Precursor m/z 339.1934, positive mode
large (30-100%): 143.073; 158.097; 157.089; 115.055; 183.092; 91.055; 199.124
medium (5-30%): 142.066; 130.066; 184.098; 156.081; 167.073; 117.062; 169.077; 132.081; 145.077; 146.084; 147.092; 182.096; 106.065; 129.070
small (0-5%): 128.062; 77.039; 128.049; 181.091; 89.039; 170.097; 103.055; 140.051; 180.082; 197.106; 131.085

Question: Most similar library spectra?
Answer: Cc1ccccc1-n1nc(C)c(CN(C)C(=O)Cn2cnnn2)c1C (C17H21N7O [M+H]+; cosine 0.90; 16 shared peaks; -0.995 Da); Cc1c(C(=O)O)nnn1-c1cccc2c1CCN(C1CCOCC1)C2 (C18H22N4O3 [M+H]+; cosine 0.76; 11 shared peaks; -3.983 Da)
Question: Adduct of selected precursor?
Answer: [M+H]+
Question: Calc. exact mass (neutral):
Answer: 338.1855
Question: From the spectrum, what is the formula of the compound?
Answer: C18H22N6O
Question: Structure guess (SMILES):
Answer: Cc1ccccc1-n1nc(C)c(CN(C)C(=O)Cn2cncn2)c1C
Question: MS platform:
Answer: Bruker timsTOF Pro 2
Question: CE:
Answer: 60 eV
Question: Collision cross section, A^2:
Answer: 176.2
